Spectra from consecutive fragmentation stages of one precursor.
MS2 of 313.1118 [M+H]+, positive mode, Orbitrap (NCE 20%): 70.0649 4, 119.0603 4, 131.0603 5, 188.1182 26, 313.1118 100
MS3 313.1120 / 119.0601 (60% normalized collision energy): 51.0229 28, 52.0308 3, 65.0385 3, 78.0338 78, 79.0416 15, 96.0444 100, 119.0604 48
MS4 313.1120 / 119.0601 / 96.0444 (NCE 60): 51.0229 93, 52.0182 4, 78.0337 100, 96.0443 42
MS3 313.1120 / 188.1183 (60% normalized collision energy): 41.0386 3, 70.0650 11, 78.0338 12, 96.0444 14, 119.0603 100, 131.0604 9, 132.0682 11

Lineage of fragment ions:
C16H17N4OS+, minus C9H10N2OS gives C7H7N2+
C16H17N4OS+, minus C5H3NOS gives C11H14N3+
Formula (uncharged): C16H16N4OS. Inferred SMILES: O=C(Nc1cccs1)N(Cc1cnc2ccccn12)C1CC1.
